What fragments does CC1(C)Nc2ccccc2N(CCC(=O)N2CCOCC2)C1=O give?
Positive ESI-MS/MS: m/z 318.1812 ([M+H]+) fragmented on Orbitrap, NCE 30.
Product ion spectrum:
m/z|Abundance [%]
142.0862|2.1
161.1072|52.2
189.1022|7.1
203.1180|4.2
231.1129|100.0
